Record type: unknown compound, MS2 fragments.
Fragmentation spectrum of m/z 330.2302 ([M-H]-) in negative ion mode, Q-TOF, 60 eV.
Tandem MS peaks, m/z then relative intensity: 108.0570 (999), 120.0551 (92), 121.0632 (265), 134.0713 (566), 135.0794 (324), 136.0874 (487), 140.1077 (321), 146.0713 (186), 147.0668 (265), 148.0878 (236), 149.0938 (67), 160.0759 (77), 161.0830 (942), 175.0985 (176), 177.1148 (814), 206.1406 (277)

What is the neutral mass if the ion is [M-H]-? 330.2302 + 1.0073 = 331.2375 Da.
Neutral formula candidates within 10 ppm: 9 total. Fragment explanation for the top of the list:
C18H29N5O +0.8 ppm, 100%
C15H30FN5O2 -2.6 ppm, 54%
C16H34N3O2P -4.2 ppm, 77%
C17H33NO5 +4.8 ppm, 57%
C18H34FNOS +8.9 ppm, 47%
Under C18H29N5O, m/z 147.0668 reads as C7H7N4-; under C16H34N3O2P it has no valid formula.
Consensus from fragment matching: C18H29N5O (+0.8 ppm error, RDBE 7).
So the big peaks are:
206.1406 C10H16N5-, loss of C8H12O
177.1148 C9H13N4-, loss of C9H15NO
161.0830 C8H9N4-, loss of C10H19NO
147.0668 C7H7N4-, loss of C11H21NO
140.1077 C8H14NO-, loss of C10H14N4
136.0874 C7H10N3-, loss of C11H18N2O
135.0794 C9H11O-, loss of C9H17N5
134.0713 C7H8N3-, loss of C11H20N2O
108.0570 C5H6N3-, loss of C13H22N2O
Compound: Cc1nnc(C2CN(C)CC23CN(C(=O)CC2CC(C)(C)C2)C3)[nH]1; Formula: C18H29N5O
